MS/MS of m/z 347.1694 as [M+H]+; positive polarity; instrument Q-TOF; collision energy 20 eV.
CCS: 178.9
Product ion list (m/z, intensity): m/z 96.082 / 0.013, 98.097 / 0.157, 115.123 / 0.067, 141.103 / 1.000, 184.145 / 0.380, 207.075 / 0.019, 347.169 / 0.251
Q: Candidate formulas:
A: C15H21F3N4O2 (+1.3 ppm), C12H28ClFN4O2S (+4.5 ppm), C10H24F2N6O3S (+6.5 ppm); 59 CHNOPSFCl formulas within 10 ppm
Q: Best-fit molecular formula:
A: C15H21F3N4O2
Q: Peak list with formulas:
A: 184.145 C9H18N3O+; 141.103 C7H13N2O+; 115.123 C6H15N2+; 98.097 C6H12N+
Q: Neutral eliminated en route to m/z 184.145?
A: C6H4F3NO
Q: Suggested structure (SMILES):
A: CN1CCC(NC(=O)NCCOc2ccc(C(F)(F)F)cn2)CC1
